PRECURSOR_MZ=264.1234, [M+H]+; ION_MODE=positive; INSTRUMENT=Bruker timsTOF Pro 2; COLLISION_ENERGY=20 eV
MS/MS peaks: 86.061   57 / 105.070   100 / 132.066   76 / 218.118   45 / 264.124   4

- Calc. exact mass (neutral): 263.1158
- Losses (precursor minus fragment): CH2O2 (formic acid (or H2O + CO)) to 218.118
- Which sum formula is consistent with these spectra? C14H17NO4
- Deduced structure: Cc1ccc(CC(=O)NC2CCOC2C(=O)O)cc1
- Name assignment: rac-(2R,3S)-3-[2-(4-methylphenyl)acetamido]oxolane-2-carboxylic acid
